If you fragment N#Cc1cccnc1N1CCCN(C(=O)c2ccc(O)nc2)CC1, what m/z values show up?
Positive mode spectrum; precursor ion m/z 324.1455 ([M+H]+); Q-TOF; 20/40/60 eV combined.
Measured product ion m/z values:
30-100%: 122.024 [C6H4NO2+] 203.130 [C11H15N4+] 324.146 [C17H18N5O2+]
5-30%: 94.029 [C5H4NO+] 132.056 [C7H6N3+] 146.072 [C8H8N3+] 160.087 [C9H10N3+]
0-5%: 66.034 [C4H4N+]
CCS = 174.0
